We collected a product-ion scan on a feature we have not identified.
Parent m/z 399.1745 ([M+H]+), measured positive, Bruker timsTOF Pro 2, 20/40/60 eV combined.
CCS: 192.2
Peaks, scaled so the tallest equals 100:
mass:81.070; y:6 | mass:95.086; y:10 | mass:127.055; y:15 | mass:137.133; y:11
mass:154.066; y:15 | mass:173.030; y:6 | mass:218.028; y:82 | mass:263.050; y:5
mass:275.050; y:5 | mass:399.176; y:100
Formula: C22H26N2O3S
Smiles: CC1(C)CC2CC(C)(CN2C(=O)CN2c3cccc4cccc(c34)S2(=O)=O)C1
